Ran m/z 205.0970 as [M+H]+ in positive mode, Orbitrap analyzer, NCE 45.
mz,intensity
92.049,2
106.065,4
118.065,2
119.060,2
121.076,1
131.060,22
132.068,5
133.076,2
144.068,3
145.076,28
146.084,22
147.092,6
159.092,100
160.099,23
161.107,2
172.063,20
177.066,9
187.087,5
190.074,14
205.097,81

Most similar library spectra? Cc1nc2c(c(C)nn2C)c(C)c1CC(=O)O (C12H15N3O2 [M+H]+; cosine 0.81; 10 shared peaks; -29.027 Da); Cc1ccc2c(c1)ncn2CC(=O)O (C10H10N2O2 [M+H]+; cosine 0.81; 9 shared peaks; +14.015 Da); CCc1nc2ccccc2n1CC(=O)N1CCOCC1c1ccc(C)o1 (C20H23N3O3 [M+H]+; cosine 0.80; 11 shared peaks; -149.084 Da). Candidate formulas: C11H12N2O2 (-0.8 ppm), C6H13ClN6 (+3.4 ppm). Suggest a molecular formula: C11H12N2O2. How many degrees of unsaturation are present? 7. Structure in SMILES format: CCc1nc2ccccc2n1CC(=O)O.
